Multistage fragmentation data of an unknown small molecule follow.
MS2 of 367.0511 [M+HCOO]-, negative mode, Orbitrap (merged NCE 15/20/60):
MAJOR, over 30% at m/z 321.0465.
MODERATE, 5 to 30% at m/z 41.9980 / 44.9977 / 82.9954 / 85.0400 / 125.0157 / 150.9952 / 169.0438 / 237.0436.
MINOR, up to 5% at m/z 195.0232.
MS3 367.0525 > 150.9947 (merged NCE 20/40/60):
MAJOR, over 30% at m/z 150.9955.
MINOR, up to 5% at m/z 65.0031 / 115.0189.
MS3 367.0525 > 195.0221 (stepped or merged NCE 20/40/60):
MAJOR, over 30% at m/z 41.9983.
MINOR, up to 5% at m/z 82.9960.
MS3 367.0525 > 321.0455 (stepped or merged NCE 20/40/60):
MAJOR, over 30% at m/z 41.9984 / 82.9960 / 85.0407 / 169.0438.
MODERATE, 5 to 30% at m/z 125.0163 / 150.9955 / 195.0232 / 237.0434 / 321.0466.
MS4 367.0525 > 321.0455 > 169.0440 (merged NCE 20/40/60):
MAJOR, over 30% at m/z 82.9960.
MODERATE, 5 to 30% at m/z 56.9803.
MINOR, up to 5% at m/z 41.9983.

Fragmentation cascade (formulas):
C16H16ClN2O4S- -(C8H12N2O3S)-> C8H4ClO-
C16H16ClN2O4S- -(CH2O2)-> C15H14ClN2O2S- -(C8H5ClO)-> C7H9N2OS-
- Predicted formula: C15H15ClN2O2S
- In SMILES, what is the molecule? O=C(Cc1ccc(Cl)cc1)NCCNC(=O)c1cccs1
